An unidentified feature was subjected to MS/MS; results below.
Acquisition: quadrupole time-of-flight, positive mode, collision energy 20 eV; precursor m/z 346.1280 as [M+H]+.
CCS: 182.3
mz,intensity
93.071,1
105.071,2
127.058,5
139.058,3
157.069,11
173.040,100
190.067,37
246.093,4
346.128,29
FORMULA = C19H20FNO2S
NAME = 4-fluoro-N-{6-oxa-2-thiaspiro[4.5]decan-9-yl}naphthalene-1-carboxamide
SMILES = O=C(NC1CCOC2(CCSC2)C1)c1ccc(F)c2ccccc12
